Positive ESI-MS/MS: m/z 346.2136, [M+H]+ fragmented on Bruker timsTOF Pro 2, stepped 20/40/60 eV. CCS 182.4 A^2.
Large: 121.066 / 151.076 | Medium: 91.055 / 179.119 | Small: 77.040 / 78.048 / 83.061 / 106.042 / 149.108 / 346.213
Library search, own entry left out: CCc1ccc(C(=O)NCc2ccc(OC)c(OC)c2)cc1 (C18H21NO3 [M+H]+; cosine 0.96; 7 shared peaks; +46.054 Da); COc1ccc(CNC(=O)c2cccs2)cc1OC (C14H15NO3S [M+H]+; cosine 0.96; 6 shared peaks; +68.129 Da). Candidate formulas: C19H27N3O3 (+3.1 ppm), C16H28F5NO (-8.1 ppm), C19H30ClF2N (+8.2 ppm); 26 CHNOPSFCl formulas within 10 ppm. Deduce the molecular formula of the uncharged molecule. C19H27N3O3. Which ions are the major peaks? 179.119 C10H15N2O+; 151.076 C9H11O2+; 149.108 C9H13N2+; 121.066 C8H9O+; 91.055 C7H7+; 77.040 C6H5+. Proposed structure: COc1ccc(CNC(c2nccn2C)C2CCOCC2)c(OC)c1.
